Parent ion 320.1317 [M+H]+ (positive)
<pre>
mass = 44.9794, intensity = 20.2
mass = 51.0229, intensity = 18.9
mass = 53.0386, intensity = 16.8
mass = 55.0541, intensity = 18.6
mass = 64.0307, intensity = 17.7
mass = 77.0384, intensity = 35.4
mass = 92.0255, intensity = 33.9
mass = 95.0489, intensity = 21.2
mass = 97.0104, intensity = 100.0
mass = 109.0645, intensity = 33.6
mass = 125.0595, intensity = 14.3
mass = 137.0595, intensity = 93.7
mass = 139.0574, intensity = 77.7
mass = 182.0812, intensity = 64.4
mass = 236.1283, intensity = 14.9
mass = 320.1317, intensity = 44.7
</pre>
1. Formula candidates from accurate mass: C17H21NO3S (+0.7 ppm), C15H23F2NS2 (+1.3 ppm), C17H19ClFN3 (-2.3 ppm), C12H22ClN5OS (+3.3 ppm); 20 CHNOPSFCl formulas within 5 ppm
2. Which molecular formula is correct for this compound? C17H21NO3S
3. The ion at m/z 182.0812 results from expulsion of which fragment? C8H10S
4. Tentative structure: COc1ccc(OCC(=O)NCC(C)(C)c2ccsc2)cc1
5. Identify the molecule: 2-(4-methoxyphenoxy)-N-[2-methyl-2-(thiophen-3-yl)propyl]acetamide
6. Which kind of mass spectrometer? Orbitrap ID-X, MSn scans merged into one pseudo-MS2
7. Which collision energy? stepped or merged NCE 20/30/40/60
